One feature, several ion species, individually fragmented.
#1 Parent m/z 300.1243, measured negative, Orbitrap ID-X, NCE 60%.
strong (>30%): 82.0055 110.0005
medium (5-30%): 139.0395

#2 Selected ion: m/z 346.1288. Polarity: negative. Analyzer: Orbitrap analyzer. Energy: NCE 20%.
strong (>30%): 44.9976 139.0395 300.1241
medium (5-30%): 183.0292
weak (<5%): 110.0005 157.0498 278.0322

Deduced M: 301.1316 from 300.1243 as [M-H]-, 301.1306 from 346.1288 as [M+HCOO]-.
Neutral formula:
C17H19NO4
Major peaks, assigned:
from the [M+HCOO]- precursor, 300.1241 C17H18NO4-; 139.0395 C7H7O3-; 110.0005 C5H2O3-
Q: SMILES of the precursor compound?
CCOc1coc(C(=O)NCCCc2ccccc2)cc1=O
